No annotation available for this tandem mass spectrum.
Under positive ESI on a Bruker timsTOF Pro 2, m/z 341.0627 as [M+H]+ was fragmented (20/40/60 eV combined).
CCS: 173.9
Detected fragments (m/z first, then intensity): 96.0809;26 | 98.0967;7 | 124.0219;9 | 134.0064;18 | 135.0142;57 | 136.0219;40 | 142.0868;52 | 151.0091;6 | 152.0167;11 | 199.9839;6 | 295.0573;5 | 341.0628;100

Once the [M+H]+ adduct is accounted for, M = 341.0627 - 1.0073 = 340.0554 Da.
For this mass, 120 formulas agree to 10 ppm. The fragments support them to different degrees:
C14H16N2O4S2 +0.8 ppm, 100%
C13H14FN4O2PS -1.4 ppm, 100%
C9H11F3N6O3S -3.3 ppm, 100%
Parsimony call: C14H16N2O4S2 (+0.8 ppm, RDBE 8) beats C9H11F3N6O3S, which covers the fragments equally but needs more heteroatom kinds.
Interpretation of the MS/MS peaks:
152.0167 C7H6NOS+, loss of C7H11NO3S
151.0091 C7H5NOS+, loss of C7H12NO3S
142.0868 C7H12NO2+, loss of C7H5NO2S2
136.0219 C7H6NS+, loss of C7H11NO4S
135.0142 C7H5NS+, loss of C7H12NO4S
134.0064 C7H4NS+, loss of C7H13NO4S
124.0219 C6H6NS+, loss of C8H11NO4S
98.0967 C6H12N+, loss of C8H5NO4S2
96.0809 C6H10N+, loss of C8H7NO4S2
Proposed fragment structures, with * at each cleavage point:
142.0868 *N1CCCC(C)C1C(=O)O
136.0219 *c1cnc2ccsc2c1
135.0142 *c1cnc2ccsc2c1
134.0064 *c1cnc2ccsc2c1
We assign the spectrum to 3-methyl-1-{thieno[3,2-b]pyridine-6-sulfonyl}piperidine-2-carboxylic acid, formula C14H16N2O4S2, SMILES CC1CCCN(S(=O)(=O)c2cnc3ccsc3c2)C1C(=O)O.
FYI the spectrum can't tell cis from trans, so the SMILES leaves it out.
